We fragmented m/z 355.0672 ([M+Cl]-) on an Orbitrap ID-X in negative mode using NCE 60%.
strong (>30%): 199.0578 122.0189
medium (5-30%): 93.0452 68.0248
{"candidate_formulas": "C17H18FO3P (+0.1 ppm), C8H16ClF3N6O2 (+0.8 ppm), C7H16F3N6O3P (+1.4 ppm), C19H16N2OS (-1.7 ppm), C20H17O2P (+3.7 ppm); 32 CHNOPSFCl formulas within 5 ppm", "formula": "C19H16N2OS", "fragments": "199.0578 C13H11S-, 122.0189 C7H6S-, 93.0452 C5H5N2-", "rdbe": "13", "smiles": "O=C(Nc1ccncc1)C(Sc1ccccc1)c1ccccc1"}
